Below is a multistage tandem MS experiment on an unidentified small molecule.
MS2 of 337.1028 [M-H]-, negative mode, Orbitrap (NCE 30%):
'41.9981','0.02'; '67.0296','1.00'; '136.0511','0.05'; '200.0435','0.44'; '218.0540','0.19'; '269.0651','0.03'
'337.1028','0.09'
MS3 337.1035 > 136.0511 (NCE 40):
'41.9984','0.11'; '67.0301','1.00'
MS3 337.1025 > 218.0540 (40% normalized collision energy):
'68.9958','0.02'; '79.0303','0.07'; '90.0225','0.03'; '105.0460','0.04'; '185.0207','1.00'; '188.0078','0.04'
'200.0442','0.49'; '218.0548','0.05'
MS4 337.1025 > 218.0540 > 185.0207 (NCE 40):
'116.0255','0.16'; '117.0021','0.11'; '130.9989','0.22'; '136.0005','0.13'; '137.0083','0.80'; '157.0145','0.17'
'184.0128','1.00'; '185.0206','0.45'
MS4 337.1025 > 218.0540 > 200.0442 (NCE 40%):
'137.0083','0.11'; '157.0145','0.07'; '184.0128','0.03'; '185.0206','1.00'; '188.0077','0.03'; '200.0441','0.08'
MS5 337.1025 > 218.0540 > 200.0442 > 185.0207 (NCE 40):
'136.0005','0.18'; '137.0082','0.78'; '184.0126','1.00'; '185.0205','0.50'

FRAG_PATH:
C14H12F3N6O- -(C8H6F3N3)-> C6H6N3O-
Formula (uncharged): C14H13F3N6O. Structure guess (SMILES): Cn1nc(C(F)(F)F)c2cc(C(=O)NCCn3cccn3)cnc21.
